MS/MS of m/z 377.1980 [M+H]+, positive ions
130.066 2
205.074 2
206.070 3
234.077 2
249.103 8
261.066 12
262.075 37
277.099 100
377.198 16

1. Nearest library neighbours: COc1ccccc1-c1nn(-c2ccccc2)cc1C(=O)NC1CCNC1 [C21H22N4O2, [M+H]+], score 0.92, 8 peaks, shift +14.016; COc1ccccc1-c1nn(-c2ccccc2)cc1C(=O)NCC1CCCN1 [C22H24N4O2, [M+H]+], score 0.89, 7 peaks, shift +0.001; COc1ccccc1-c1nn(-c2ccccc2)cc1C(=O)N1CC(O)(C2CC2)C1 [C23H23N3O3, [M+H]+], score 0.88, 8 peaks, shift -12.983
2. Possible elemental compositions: C11H29FN6O5S (+0.8 ppm), C22H24N4O2 (+2.1 ppm), C18H32O6S (-3.3 ppm), C14H28F4N4OS (-3.4 ppm), C12H30FN4O6P (+5.4 ppm); 70 CHNOPSFCl formulas within 10 ppm
3. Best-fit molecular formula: C22H24N4O2
4. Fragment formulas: 277.099 C17H13N2O2+; 262.075 C16H10N2O2+; 261.066 C16H9N2O2+; 249.103 C16H13N2O+
5. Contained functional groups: amide, methoxy, secondary amine, benzene ring, pyrrolidine, pyrazole
6. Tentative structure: COc1ccccc1-c1nn(-c2ccccc2)cc1C(=O)N(C)C1CCNC1
7. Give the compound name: 3-(2-methoxyphenyl)-N-methyl-1-phenyl-N-(pyrrolidin-3-yl)-1H-pyrazole-4-carboxamide
8. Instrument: Bruker timsTOF Pro 2
9. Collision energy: 20/40/60 eV combined
10. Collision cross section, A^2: 194.0
